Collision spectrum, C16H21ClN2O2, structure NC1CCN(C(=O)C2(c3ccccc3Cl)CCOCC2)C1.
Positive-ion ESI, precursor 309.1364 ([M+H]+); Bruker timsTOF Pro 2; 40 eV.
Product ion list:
	125.016 1000
	130.078 123
	139.032 330
	142.078 299
	151.032 425
	165.047 244
	177.047 207
	195.058 167
